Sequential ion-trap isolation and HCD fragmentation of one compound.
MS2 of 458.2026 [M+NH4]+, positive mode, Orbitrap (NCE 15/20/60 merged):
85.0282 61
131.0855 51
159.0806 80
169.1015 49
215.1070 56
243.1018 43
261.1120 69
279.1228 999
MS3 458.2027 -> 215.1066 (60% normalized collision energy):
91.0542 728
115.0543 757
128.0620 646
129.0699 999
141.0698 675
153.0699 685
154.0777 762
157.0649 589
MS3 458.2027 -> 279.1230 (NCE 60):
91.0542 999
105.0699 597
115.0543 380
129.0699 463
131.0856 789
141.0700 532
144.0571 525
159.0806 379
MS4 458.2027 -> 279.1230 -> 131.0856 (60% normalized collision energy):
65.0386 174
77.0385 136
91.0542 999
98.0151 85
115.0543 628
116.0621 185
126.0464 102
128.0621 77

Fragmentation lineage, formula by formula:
C21H32NO10+ -(C7H17NO8)-> C14H15O2+
C21H32NO10+ -(C6H13NO5)-> C15H19O5+ -(C5H8O5)-> C10H11+
MolecularFormula: C21H28O10
Identify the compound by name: Cichorioside B
Which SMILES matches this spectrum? CC1=C2C(=O)C=C(COC3OC(CO)C(O)C(O)C3O)C2C2OC(=O)C(C)C2C(O)C1
Which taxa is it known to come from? Cichorium intybus, Cichorium endivia, Mulgedium pulchellum, Lactuca tatarica and 4 more
